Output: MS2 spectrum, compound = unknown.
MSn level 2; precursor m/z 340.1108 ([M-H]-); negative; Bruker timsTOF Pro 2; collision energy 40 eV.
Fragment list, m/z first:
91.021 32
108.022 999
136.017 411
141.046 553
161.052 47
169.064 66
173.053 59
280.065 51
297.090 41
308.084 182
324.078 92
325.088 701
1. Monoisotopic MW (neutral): 341.1176
2. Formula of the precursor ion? C18H15FN3O3-
3. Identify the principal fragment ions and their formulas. 325.088 C17H12FN3O3-; 324.078 C17H11FN3O3-; 308.084 C17H11FN3O2-; 173.053 C10H6FN2-; 141.046 C9H5N2-
4. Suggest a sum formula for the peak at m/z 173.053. C10H6FN2-
5. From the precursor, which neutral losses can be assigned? CH3 (a methyl radical) to 325.088, CH4O (methanol) to 308.084
6. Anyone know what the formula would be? C18H16FN3O3
7. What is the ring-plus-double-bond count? 12
8. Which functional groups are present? amide, phenol, methoxy, benzene ring, pyrazole, aryl fluoride
9. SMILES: COc1cccc(C(=O)Nc2cnn(-c3ccccc3F)c2C)c1O
